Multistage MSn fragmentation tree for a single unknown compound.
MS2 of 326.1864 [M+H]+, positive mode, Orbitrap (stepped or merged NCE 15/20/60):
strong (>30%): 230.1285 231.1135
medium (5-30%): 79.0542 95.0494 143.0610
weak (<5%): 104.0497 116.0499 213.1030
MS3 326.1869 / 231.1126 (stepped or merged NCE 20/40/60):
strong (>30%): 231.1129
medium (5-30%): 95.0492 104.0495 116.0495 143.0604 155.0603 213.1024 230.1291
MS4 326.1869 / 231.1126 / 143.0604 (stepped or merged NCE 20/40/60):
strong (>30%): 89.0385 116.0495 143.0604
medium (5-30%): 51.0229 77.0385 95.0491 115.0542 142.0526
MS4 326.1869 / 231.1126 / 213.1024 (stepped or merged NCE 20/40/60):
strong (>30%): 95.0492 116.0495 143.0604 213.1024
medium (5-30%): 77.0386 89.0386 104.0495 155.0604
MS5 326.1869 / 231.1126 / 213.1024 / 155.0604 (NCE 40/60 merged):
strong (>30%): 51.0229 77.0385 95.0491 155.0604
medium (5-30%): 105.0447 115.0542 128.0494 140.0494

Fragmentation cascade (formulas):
C19H24N3O2+, minus C6H9N gives C13H15N2O2+, minus C4H8O2 gives C9H7N2+
C19H24N3O2+, minus C6H9N gives C13H15N2O2+, minus H2O gives C13H13N2O+, minus C3H6O gives C10H7N2+
{"formula": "C19H23N3O2", "smiles": "CC(C)c1cc(C(=O)NC2C=CC(CO)C2)nn1-c1ccccc1"}
